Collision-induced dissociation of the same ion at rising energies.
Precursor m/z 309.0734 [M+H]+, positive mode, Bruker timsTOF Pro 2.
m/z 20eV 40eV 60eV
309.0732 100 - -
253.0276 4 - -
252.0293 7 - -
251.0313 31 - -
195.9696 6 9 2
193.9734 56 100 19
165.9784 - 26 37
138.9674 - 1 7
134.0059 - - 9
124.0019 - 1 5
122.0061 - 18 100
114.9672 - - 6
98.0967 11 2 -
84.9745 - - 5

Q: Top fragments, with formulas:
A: 251.0313 C11H11N2OS2+; 193.9734 C8H4NOS2+; 165.9784 C7H4NS2+; 98.0967 C6H12N+
Q: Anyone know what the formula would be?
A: C14H16N2O2S2
Q: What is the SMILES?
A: O1CC(C)N(C(=O)c2csc(-c3ccsc3)n2)CC1C
